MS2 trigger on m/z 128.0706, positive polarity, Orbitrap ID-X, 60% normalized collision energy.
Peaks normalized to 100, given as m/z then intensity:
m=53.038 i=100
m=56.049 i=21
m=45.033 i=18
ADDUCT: [M+H]+
FORMULA: C6H9NO2
FRAGMENTS: 56.049 C3H6N+; 53.038 C4H5+; 45.033 C2H5O+
CLASS: Alkaloids and derivatives
NP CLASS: Amino acids and Peptides > Small peptides
SMILES: O=C(O)C1=CCCNC1
NAME: Guvacine
MAIN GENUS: Areca
